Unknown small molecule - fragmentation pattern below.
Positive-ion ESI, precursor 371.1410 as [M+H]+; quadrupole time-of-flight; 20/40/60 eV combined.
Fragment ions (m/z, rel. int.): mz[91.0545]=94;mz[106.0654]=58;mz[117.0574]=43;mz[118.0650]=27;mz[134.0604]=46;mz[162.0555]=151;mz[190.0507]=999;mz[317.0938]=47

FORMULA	C20H19FN2O4
SMILES	O=C(Nc1cc(F)ccc1OCC1CC1)c1cccc(N2CCOC2=O)c1
